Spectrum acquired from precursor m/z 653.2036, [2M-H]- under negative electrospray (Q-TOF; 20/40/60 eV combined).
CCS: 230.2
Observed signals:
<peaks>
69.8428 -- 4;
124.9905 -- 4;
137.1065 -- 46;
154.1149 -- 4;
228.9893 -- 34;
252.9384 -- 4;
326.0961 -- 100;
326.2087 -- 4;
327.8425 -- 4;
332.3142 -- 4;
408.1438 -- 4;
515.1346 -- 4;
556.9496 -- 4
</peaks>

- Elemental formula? C14H18FN3O3S
- Which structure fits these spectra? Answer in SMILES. CCc1nn(C)c(CC)c1S(=O)(=O)Nc1cc(F)ccc1O
